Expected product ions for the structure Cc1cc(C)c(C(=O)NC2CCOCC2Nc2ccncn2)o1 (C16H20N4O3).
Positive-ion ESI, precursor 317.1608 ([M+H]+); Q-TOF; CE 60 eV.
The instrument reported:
strong (>30%): 123.045 [C7H7O2+]
medium (5-30%): 67.055 [C5H7+] 81.045 [C4H5N2+] 83.050 [C5H7O+] 95.061 [C5H7N2+] 96.056 [C4H6N3+] 108.056 [C5H6N3+] 122.072 [C6H8N3+]
weak (<5%): 65.039 [C5H5+] 69.045 77.039 [C6H5+] 148.088 [C8H10N3+] 150.067 [C7H8N3O+]
